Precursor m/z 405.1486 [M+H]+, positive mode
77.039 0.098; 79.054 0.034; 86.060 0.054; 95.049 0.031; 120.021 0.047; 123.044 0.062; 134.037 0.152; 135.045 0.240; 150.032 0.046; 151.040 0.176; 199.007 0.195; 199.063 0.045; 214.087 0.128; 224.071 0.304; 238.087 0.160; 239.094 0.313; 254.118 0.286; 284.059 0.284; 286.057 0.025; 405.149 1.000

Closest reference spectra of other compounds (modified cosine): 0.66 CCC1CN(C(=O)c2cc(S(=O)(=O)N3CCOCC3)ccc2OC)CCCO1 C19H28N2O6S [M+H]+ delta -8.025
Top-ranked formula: C20H24N2O5S
Which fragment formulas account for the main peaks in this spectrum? 284.059 C12H14NO5S+, 254.118 C16H16NO2+, 238.087 C15H12NO2+, 199.007 C8H7O4S+, 135.045 C8H7O2+, 134.037 C8H6O2+, 86.060 C4H8NO+, 77.039 C6H5+
What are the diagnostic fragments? 135.045 = methylenedioxybenzyl or methoxybenzoyl, 77.039 = phenyl
Degrees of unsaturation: 10
Can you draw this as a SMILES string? COc1ccc(S(=O)(=O)N2CCOCC2)cc1C(=O)Nc1cc(C)cc(C)c1
Instrument: Bruker timsTOF Pro 2
CE: stepped 20/40/60 eV
Collision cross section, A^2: 206.3
